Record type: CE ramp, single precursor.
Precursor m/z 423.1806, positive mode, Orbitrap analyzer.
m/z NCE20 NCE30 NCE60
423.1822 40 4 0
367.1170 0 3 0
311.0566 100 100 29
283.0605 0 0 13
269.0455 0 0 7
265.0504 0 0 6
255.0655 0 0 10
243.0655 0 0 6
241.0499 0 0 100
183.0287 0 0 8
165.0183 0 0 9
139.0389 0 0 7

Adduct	[M+H]+
Formula	C25H26O6
Np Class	Shikimates and Phenylpropanoids; Flavonoids
Smiles	c1(O)ccc(-c2oc3c(CC=C(C)C)c(O)cc(O)c3c(=O)c2CC=C(C)C)c(O)c1
Name	Mulberrin
